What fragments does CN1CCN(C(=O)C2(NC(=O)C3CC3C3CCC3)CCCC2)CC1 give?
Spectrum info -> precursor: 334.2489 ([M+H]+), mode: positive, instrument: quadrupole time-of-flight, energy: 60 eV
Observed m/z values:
mz,intensity,formula
67.0555,24,C5H7+
77.0392,63,C6H5+
79.0549,81,C6H7+
81.0708,38,C6H9+
84.0814,999,C5H10N+
93.0707,42,C7H9+
95.0863,132,C7H11+
99.0925,58,C5H11N2+
101.1081,650,C5H13N2+
105.0708,40,C8H9+
123.0811,32,C8H11O+
Collision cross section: 183.7
